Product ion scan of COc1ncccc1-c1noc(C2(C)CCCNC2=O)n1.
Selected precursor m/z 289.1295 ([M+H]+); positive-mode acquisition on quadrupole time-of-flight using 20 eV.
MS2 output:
s (30-100%):
84.0815	112.0762
m (5-30%):
69.0709	140.0712	150.0668	289.1303
w (0-5%):
126.0917	162.0300
Collision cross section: 163.5
